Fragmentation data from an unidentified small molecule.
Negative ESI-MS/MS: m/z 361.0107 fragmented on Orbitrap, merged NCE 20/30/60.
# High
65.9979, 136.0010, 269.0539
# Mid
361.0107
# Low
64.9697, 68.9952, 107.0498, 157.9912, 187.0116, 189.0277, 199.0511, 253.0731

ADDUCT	[M-H]-
FORMULA	C13H9F3N2O5S
SMILES	C(NS(=O)(=O)c1ccc(-c2cc(C(F)(F)F)on2)o1)c1ccco1
NAME	N-[(FURAN-2-YL)METHYL]-5-[5-(TRIFLUOROMETHYL)-1,2-OXAZOL-3-YL]FURAN-2-SULFONAMIDE
